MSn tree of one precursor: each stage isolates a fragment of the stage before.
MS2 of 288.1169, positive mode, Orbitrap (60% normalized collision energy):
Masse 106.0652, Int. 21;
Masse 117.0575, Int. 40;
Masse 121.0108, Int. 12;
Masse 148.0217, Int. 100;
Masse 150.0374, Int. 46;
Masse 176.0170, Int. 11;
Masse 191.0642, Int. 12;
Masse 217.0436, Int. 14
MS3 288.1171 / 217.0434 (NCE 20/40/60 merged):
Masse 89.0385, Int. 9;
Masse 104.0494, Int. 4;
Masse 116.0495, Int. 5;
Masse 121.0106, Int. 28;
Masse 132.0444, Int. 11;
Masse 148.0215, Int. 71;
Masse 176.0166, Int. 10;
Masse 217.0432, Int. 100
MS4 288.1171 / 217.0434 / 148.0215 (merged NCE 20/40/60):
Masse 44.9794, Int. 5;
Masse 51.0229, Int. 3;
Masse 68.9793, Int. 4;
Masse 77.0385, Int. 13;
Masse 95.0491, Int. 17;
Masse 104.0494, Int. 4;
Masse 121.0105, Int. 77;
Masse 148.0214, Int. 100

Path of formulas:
C15H18N3OS+, minus C4H9N gives C11H9N2OS+
Adduct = [M+H]+
Formula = C15H17N3OS
Smiles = Cc1nc(-c2ccccc2NC(=O)NC2CCC2)cs1
